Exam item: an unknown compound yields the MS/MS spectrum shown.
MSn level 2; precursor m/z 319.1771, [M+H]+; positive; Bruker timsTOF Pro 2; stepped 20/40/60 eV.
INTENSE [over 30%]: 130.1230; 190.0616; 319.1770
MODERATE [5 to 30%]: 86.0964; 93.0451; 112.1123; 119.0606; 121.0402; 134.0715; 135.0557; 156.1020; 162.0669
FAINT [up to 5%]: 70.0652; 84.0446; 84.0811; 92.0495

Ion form [M+H]+; neutral M computed as 319.1771 - 1.0073 = 318.1698.
Candidate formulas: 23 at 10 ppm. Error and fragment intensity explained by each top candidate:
C9H22N10OS -0.2 ppm, 91%
C16H22N4O3 +2.0 ppm, 100%
C11H23ClN8O +4.7 ppm, 78%
C10H23N8O2P +5.2 ppm, 73%
C9H19FN10O2 +6.8 ppm, 73%
C16H22N4O3 was retained as the molecular formula: +2.0 ppm, RDBE 8, best fragment agreement.
What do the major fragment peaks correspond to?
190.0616 C9H8N3O2+, loss of C7H15NO
162.0669 C8H8N3O+, loss of C8H15NO2
156.1020 C8H14NO2+, loss of C8H9N3O
130.1230 C7H16NO+, loss of C9H7N3O2
121.0402 C6H5N2O+, loss of C10H18N2O2
93.0451 C5H5N2+, loss of C11H18N2O3
86.0964 C5H12N+, loss of C11H11N3O3
Substructure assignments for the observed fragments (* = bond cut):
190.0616 *C(=O)Nc1cn(C)nc1-c1ccco1
162.0669 *Nc1cn(C)nc1-c1ccco1
156.1020 *C(=O)N1CCCOC(CC)C1
130.1230 *N1CCCOC(CC)C1
Formula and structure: C16H22N4O3; CCC1CN(C(=O)Nc2cn(C)nc2-c2ccco2)CCCO1
